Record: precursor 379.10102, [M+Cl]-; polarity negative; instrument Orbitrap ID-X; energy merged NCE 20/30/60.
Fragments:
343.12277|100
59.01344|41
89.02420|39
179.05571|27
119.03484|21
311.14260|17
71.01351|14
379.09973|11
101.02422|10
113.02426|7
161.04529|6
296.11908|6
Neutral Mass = 344.1319
Formula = C12H24O11
Diagnostic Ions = 113.02426 = hexuronic-acid or hexose ring fragment, 59.01344 = acetate or sugar cross-ring ion
Np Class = Carbohydrates / Saccharides / Disaccharides
Smiles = OCC(O)C(O)C(OC1OC(CO)C(O)C(O)C1O)C(O)CO
Reported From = Helianthus annuus
